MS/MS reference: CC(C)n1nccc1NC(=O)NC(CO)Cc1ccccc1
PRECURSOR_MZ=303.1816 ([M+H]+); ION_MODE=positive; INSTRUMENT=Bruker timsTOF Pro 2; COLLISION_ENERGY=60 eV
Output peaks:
- > 30 %: 91.0547; 110.0355; 84.0563
- 5–30 %: 117.0710; 115.0550; 82.0405; 105.0704
- ≤ 5 %: 79.0543; 103.0550
CCS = 171.6
